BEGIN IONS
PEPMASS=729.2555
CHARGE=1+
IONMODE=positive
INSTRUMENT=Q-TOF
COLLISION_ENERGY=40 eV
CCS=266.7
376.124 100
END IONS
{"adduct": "[2M+Na]+", "formula": "C20H17F2N3O", "rdbe": "13"}
